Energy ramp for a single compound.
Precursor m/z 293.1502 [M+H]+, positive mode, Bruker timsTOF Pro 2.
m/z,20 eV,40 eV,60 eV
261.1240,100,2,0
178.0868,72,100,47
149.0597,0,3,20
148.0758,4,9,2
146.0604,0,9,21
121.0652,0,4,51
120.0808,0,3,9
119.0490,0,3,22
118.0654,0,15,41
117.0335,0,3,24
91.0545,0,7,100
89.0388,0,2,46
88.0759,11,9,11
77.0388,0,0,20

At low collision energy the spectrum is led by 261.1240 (C14H17N2O3+); at high energy, 91.0545 (C7H7+) takes over.
1. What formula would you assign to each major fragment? 261.1240 C14H17N2O3+, 178.0868 C10H12NO2+, 149.0597 C9H9O2+, 146.0604 C9H8NO+, 121.0652 C8H9O+, 119.0490 C8H7O+, 118.0654 C8H8N+, 117.0335 C8H5O+
2. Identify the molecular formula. C15H20N2O4
3. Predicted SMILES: COC(=O)c1ccc(C)c(NCC(=O)N2CCOCC2)c1
